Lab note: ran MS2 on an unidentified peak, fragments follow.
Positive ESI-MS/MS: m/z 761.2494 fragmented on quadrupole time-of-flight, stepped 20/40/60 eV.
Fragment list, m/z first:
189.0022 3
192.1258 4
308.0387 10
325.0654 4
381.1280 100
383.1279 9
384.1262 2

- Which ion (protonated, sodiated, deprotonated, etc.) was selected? [2M+H]+
- What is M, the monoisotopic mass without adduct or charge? 380.1206
- Identify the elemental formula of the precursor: C36H43F2N4O8S2+
- Assign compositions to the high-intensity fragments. 381.1280 C18H22FN2O4S+, 325.0654 C14H14FN2O4S+, 308.0387 C14H11FNO4S+, 192.1258 C11H16N2O+
- Deduce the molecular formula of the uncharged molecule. C18H21FN2O4S
- Double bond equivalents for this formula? 9
- Substructures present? amide, methoxy, aniline nitrogen, sulfonamide, benzene ring, aryl fluoride
- Write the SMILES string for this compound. COc1ccc(S(=O)(=O)Nc2ccc(C(=O)NCC(C)C)cc2)c(F)c1
